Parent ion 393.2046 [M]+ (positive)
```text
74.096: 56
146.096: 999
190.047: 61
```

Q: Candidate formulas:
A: C15H28F5N3O3 (+0.2 ppm), C23H27N3O3 (-0.2 ppm), C21H29F2N3S (+0.3 ppm), C20H31ClF3NO (+1.3 ppm), C11H30F2N7O4P (-3.4 ppm); 32 CHNOPSFCl formulas within 5 ppm
Q: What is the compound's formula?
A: C23H27N3O3
Q: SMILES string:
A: CC(C(=O)NCc1ccc(C(=O)N2CCOCC2)cc1)N1CCc2ccccc21
Q: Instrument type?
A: Orbitrap ID-X
Q: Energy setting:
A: NCE 30
